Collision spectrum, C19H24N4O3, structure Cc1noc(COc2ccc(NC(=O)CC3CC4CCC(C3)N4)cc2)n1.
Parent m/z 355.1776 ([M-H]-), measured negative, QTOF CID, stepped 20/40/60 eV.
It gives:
355.178 2 C19H23N4O3-
258.138 100 C15H18N2O2-
134.025 72 C7H4NO2-
107.038 5
106.030 7 C6H4NO-
78.035 4 C5H4N-
